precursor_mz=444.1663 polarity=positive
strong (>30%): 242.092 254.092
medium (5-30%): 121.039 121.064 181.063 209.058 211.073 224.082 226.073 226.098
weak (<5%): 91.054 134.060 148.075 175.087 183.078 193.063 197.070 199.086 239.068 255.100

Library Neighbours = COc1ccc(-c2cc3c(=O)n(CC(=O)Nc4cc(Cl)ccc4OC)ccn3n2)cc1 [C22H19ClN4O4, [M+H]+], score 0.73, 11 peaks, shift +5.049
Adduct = [M+H]+
Formula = C24H21N5O4
Fragments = 254.092 C14H12N3O2+, 242.092 C13H12N3O2+, 226.098 C13H12N3O+, 224.082 C13H10N3O+, 211.073 C12H9N3O+, 209.058 C12H7N3O+, 181.063 C11H7N3+, 121.064 C8H9O+
Groups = methoxy, benzene ring, pyrazole
Smiles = c1(OCC)cccc(-c2noc(Cn3ccn4nc(-c5cccc(OC)c5)cc4c3=O)n2)c1
Name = 5-{[3-(3-ETHOXYPHENYL)-1,2,4-OXADIAZOL-5-YL]METHYL}-2-(3-METHOXYPHENYL)-4H,5H-PYRAZOLO[1,5-A]PYRAZIN-4-ONE
Instrument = Orbitrap ID-X
Collision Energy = 60% (normalized)
